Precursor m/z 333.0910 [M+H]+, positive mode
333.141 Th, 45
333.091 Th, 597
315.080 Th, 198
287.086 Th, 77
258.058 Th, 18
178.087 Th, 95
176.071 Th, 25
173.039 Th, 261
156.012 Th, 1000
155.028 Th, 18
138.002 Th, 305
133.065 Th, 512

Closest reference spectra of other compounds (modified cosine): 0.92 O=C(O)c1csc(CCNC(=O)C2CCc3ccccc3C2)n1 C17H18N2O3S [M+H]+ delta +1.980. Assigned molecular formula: C16H16N2O4S. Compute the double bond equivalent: 10. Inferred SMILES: O=C(O)c1csc(CCNC(=O)C2CCOc3ccccc32)n1. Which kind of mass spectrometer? Bruker timsTOF Pro 2. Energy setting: 20 eV. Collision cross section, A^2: 176.4.
